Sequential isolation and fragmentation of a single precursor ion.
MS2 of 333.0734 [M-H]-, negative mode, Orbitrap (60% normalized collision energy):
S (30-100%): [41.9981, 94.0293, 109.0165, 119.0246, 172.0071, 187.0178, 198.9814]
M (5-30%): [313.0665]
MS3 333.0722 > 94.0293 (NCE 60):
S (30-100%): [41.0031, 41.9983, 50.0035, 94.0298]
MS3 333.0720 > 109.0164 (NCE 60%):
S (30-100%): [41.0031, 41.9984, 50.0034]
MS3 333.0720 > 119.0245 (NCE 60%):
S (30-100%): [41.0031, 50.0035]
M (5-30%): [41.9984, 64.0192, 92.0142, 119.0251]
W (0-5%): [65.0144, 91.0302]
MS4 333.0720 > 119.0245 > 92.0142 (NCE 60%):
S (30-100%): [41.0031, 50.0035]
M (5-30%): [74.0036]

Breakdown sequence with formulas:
C13H15F2N2O4S- -(C8H11F2NO3S)-> C5H4NO-
Formula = C13H16F2N2O4S
Smiles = COc1ccc(S(=O)(=O)NC(=O)C2CCC(F)(F)CC2)cn1
